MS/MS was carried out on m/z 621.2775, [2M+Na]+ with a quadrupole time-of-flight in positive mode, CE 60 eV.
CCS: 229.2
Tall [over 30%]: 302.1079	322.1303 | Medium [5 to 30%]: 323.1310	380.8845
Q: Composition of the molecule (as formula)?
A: C17H18FN3O
Q: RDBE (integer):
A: 10
